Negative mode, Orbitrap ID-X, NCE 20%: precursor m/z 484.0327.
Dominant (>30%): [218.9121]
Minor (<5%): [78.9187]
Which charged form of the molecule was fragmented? [M-H]-. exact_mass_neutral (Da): 485.0409. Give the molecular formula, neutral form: C22H20BrN3O3S. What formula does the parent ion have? C22H19BrN3O3S-. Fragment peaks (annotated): 218.9121 C6H4BrO2S-. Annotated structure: O=S(=O)(NN=C(C)c1ccc(NC(=O)c2ccccc2C)cc1)c1ccc(Br)cc1.
